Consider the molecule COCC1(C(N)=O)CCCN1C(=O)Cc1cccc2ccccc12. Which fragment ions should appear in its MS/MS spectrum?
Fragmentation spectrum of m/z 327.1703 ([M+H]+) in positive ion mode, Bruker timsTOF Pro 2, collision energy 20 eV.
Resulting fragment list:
  114.092: 100
  282.149: 27
  295.144: 12
  310.144: 4
  141.070: 4
CCS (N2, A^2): 249.1
